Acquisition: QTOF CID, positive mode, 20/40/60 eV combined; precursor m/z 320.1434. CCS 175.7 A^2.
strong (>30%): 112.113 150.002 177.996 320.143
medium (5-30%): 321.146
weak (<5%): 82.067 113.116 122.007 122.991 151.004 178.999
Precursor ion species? [M+H]+
Exact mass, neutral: 319.1354
What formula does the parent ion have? C16H22N3O2S+
What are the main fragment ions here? 177.996 C8H4NO2S+; 150.002 C7H4NOS+; 112.113 C7H14N+
Fragment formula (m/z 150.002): C7H4NOS+
Determine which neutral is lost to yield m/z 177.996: C8H18N2
What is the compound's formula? C16H21N3O2S
rdbe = 8
List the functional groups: amide, tertiary amine, piperidine, furan, thiazole
Identify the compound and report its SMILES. CN1CCC(CN(C)C(=O)c2cnc(-c3ccco3)s2)CC1
